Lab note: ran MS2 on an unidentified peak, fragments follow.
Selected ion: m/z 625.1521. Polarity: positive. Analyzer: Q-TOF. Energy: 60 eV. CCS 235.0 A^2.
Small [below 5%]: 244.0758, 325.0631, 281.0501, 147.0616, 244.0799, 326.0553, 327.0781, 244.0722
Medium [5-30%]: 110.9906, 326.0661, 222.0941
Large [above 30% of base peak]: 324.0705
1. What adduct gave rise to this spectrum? [2M+Na]+
2. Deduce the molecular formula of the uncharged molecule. C13H19NO3S2
3. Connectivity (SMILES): CN(C(=O)c1ccsc1)C1CCCCC1S(C)(=O)=O
